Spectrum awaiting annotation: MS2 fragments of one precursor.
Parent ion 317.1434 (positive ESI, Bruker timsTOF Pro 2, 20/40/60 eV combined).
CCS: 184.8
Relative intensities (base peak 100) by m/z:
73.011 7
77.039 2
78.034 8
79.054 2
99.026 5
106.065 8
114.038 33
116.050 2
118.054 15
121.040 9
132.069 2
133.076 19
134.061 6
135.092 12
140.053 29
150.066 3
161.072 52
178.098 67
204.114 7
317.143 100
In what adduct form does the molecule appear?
[M+H]+
Which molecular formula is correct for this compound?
C16H20N4OS
Enter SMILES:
Cc1nc(C)c(C(C)NC(=O)c2ccc(NC3CC3)nc2)s1
